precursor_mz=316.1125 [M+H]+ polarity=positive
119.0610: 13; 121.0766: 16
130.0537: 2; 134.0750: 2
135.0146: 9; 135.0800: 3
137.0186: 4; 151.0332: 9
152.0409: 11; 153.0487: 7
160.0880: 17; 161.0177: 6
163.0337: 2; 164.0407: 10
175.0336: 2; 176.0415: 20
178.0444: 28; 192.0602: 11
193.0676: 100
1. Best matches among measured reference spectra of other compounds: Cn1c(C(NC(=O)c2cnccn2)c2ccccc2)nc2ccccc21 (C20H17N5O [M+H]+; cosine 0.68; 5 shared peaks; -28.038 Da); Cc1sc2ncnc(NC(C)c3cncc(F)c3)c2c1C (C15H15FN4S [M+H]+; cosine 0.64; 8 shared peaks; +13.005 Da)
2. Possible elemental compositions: C11H12F3N7O (-1.0 ppm), C14H11F2N7 (+2.6 ppm), C16H17N3O2S (+3.4 ppm), C11H18ClN7S (+6.1 ppm); 49 CHNOPSFCl formulas within 10 ppm
3. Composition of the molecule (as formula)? C16H17N3O2S
4. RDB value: 10
5. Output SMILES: c1cc(OCc2nc(-c3cn(C)nc3C)cs2)ccc1OC
6. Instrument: Bruker timsTOF Pro 2
7. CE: 40 eV
8. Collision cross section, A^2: 183.5
